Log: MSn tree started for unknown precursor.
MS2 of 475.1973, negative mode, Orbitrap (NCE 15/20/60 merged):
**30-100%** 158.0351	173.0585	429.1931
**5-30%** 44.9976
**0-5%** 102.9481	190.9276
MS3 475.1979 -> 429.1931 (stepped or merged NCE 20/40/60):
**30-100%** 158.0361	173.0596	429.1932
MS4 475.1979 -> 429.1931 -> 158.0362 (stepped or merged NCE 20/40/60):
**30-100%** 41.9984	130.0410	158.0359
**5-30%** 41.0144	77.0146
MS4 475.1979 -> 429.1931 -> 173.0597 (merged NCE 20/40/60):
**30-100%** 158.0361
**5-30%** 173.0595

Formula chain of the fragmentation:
C26H27N4O5- -(CH2O2)-> C25H25N4O3- -(C17H21NO2)-> C8H4N3O-
C26H27N4O5- -(CH2O2)-> C25H25N4O3- -(C16H18NO2)-> C9H7N3O-
Adduct: [M+HCOO]-
Formula: C25H26N4O3
Smiles: CC(=O)Nc1ccc(-c2noc(C3CCN(C(=O)C4(c5ccccc5)CC4)CC3)n2)cc1
Name: N-(4-{5-[1-(1-PHENYLCYCLOPROPANECARBONYL)PIPERIDIN-4-YL]-1,2,4-OXADIAZOL-3-YL}PHENYL)ACETAMIDE
